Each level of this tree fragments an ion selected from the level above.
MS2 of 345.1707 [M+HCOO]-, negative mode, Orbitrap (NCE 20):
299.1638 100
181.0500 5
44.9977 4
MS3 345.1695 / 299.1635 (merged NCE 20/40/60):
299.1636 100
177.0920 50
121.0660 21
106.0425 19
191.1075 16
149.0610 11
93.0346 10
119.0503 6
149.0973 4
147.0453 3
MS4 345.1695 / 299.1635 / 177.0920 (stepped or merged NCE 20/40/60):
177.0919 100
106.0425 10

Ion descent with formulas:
C20H25O5-, minus CH2O2 gives C19H23O3-, minus C8H10O gives C11H13O2-
Q: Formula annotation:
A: C19H24O3
Q: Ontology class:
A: Diarylheptanoids / Linear diarylheptanoids
Q: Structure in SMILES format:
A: Oc1ccc(CCCCC(O)CCc2ccc(O)cc2)cc1
Q: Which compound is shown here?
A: (+)-Centrolobol
Q: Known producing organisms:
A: Parthenocissus tricuspidata, Acer maximowiczianum, Centrolobium tomentosum, Centrolobium sclerophyllum, among others
